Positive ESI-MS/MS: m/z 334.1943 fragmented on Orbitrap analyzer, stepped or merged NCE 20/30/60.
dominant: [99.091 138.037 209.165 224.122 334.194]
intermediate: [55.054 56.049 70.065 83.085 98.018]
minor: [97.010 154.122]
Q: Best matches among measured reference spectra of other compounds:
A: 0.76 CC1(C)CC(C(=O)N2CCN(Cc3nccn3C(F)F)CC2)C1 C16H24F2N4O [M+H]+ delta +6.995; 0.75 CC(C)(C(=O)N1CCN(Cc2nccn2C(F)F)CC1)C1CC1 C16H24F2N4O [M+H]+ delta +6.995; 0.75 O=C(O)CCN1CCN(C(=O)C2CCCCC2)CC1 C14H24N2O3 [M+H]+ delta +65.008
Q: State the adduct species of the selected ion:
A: [M+H]+
Q: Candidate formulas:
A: C18H27N3OS (-1.4 ppm), C12H26F3N3O4 (-1.6 ppm), C15H25F2N3O3 (+1.9 ppm); 14 CHNOPSFCl formulas within 5 ppm
Q: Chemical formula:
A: C18H27N3OS
Q: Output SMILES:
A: O=C(CC1CCCC1)N1CCN(Cc2nc(C3CC3)cs2)CC1
